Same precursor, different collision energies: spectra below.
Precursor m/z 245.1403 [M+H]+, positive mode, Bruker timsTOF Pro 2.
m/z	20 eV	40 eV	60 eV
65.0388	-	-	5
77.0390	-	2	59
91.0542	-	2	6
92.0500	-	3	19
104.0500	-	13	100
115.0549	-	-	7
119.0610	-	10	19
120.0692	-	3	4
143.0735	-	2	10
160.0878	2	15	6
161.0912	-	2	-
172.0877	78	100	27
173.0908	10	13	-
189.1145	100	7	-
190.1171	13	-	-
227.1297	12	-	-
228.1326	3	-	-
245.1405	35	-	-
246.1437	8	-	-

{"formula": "C13H16N4O", "smiles": "CCC(=O)NCCc1nc(-c2ccccc2)n[nH]1", "name": "N-[2-(3-phenyl-1H-1,2,4-triazol-5-yl)ethyl]propanamide"}
